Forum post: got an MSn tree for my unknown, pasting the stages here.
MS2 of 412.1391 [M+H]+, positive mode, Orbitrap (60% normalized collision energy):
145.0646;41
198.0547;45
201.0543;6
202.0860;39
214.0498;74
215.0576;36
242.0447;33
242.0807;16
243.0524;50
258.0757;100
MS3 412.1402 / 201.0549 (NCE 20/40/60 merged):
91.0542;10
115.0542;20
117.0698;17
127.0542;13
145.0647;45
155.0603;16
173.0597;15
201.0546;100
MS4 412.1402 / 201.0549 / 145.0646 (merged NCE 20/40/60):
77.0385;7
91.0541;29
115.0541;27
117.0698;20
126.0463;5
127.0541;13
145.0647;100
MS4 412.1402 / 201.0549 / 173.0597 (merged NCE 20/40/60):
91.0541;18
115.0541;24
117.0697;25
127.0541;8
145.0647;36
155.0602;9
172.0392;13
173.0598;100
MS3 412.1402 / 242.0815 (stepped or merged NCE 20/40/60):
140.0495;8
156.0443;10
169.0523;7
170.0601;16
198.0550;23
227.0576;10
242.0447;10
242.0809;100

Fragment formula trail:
C22H22NO7+, minus C10H13NO4 gives C12H9O3+, minus C2O2 gives C10H9O+
C22H22NO7+, minus C10H13NO4 gives C12H9O3+, minus CO gives C11H9O2+
C22H22NO7+, minus C8H10O4 gives C14H12NO3+
Q: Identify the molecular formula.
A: C22H21NO7
Q: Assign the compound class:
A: Benzene and substituted derivatives / Anilides
Q: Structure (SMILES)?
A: COC(=O)c1cc(OC)c(OC)cc1NC(=O)c1ccoc1COc1ccccc1
